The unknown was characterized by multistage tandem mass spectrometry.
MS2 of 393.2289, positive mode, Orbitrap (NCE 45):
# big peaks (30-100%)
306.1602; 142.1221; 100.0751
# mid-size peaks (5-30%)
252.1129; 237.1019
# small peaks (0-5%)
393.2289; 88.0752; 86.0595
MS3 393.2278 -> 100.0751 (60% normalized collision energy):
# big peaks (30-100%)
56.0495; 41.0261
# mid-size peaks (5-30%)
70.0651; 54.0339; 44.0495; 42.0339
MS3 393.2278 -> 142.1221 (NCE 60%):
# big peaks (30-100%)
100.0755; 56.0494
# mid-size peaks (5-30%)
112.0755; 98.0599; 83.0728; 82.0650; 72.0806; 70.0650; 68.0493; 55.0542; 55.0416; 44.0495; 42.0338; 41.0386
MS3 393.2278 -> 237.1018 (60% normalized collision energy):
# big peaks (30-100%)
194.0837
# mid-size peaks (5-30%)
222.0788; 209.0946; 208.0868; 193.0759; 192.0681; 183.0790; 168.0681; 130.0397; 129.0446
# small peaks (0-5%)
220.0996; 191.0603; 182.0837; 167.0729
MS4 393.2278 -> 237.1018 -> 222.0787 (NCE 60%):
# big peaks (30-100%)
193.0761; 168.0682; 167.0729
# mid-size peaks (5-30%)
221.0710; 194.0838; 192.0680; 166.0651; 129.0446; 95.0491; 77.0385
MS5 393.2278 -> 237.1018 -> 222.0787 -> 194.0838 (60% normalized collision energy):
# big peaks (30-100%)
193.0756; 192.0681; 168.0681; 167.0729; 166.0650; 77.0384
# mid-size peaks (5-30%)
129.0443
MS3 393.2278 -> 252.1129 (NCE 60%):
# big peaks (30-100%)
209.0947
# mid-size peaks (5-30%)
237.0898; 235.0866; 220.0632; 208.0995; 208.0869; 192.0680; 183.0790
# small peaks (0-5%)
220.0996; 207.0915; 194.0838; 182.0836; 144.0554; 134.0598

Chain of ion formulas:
C23H29N4O2+ -(C18H19N3O)-> C5H10NO+
C23H29N4O2+ -(C15H13N3O)-> C8H16NO+
C23H29N4O2+ -(C8H16N2O)-> C15H13N2O+ -(CH3)-> C14H10N2O+ -(CO)-> C13H10N2+
C23H29N4O2+ -(C8H15NO)-> C15H14N3O+
Q: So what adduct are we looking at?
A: [M+H]+
Q: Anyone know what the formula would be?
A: C23H28N4O2
Q: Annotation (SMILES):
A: CCC(CN1CCOCC1)Nc1nc(-c2ccc(OC)cc2)nc2ccccc12
Q: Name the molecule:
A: 2-(4-METHOXYPHENYL)-N-[1-(MORPHOLIN-4-YL)BUTAN-2-YL]QUINAZOLIN-4-AMINE
